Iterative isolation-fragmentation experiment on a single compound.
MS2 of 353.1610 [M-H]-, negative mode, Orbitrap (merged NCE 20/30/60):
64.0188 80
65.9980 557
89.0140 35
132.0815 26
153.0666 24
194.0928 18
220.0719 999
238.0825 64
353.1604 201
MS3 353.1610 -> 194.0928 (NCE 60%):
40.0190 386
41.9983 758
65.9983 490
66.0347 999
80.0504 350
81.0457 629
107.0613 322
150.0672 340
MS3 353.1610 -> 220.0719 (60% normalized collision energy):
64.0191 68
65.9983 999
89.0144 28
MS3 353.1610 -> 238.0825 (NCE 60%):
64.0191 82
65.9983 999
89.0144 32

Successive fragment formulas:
C19H21N4O3- -(C10H9NO)-> C9H12N3O2-
C19H21N4O3- -(C9H11N)-> C10H10N3O3-
Formula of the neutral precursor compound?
C19H22N4O3
Give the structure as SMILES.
CC1Cc2ccccc2N1C(=O)Cc1nc(=O)cc(N2CCOCC2)[nH]1
